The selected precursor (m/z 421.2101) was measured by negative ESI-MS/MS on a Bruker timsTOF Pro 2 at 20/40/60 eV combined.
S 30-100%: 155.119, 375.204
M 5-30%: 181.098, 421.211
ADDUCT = [M+HCOO]-
FORMULA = C19H28N4O4
SMILES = CNC(=O)COc1ccc(CNC(=O)NCC(=O)NC2CCCCC2)cc1
